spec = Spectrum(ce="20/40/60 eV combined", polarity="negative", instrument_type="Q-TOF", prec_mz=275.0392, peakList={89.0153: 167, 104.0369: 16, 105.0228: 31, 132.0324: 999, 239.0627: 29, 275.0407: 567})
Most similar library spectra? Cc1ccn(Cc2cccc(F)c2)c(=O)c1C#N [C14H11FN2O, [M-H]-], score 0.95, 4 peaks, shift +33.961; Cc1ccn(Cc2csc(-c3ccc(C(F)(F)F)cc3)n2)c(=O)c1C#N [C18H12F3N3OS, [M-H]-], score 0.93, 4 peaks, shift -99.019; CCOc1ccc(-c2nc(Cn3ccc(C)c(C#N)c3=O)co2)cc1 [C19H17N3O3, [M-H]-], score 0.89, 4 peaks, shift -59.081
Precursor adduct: [M-H]-
Deduce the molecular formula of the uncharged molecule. C14H10ClFN2O
What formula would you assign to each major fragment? 132.0324 C7H4N2O-
What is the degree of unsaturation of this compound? 10
Substructure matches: nitrile; benzene ring; pyridine; aryl fluoride; aryl chloride
Assigned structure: Cc1ccn(Cc2ccc(F)cc2Cl)c(=O)c1C#N
